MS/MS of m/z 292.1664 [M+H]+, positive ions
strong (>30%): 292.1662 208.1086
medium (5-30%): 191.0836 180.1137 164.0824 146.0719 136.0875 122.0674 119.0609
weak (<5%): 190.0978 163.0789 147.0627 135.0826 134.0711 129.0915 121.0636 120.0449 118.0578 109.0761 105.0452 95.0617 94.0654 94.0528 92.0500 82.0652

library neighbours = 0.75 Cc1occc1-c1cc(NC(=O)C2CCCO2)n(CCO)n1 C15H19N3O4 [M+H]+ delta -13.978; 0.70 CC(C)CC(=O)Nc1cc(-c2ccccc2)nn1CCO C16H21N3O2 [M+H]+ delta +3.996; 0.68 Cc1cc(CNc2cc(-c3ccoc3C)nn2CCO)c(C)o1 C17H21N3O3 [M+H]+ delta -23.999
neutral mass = 291.1583
formula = C15H21N3O3
precursor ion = C15H22N3O3+
smiles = Cc1occc1-c1cc(NC(=O)CC(C)C)n(CCO)n1
instrument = Bruker timsTOF Pro 2
collision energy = stepped 20/40/60 eV
ccs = 173.2
